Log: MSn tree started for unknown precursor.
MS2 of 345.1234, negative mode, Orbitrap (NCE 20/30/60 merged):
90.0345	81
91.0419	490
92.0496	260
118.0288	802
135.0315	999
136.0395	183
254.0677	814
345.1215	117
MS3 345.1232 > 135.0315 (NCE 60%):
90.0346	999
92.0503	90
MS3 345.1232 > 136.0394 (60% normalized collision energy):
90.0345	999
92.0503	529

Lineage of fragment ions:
C21H17N2O3- -(C14H12NO)-> C7H5NO2-
C21H17N2O3- -(C14H11NO)-> C7H6NO2-
1. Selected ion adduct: [M-H]-
2. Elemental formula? C21H18N2O3
3. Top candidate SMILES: O=C(O)c1ccccc1NN=Cc1ccccc1OCc1ccccc1
